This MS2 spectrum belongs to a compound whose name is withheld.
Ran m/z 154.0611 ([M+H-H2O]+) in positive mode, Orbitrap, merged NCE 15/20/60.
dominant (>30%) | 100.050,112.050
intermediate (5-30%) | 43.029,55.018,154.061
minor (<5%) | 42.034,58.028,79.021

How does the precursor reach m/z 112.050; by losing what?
C2H2O
Neutral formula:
C6H9N3O3
IHD?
4
Can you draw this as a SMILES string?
Cn1cnn(CCC(=O)O)c1=O
